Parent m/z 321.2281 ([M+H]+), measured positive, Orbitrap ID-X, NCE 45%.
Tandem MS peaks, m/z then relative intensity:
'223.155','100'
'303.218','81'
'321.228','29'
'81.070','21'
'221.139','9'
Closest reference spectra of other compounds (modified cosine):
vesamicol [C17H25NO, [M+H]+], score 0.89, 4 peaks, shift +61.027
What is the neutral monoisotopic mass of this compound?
320.2212
Candidate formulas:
C17H28N4O2 (-1.3 ppm), C16H32O6 (+2.9 ppm), C10H25FN10O (+3.6 ppm); 7 CHNOPSFCl formulas within 5 ppm
Anyone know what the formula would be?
C17H28N4O2
What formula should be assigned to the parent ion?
C17H29N4O2+
Q: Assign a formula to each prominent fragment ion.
303.218 C17H27N4O+, 223.155 C11H19N4O+, 81.070 C6H9+
Molecular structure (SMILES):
CN(CC1(O)CCCC1)c1cc(N2CCCC(CO)C2)ncn1
